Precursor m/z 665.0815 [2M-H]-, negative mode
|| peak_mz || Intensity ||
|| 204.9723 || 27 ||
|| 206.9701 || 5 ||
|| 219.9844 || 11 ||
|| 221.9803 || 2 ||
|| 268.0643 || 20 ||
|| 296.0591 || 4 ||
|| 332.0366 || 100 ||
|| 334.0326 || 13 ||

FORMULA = C13H16ClNO5S
FRAGMENTS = 332.0366 C13H15ClNO5S-, 296.0591 C13H14NO5S-, 268.0643 C12H14NO4S-, 219.9844 C7H7ClNO3S-, 204.9723 C7H6ClO3S-
RDBE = 6
SMILES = C=C(C)CC(NS(=O)(=O)c1ccc(OC)cc1Cl)C(=O)O
INSTRUMENT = Bruker timsTOF Pro 2
COLLISION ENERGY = 40 eV
CCS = 229.4
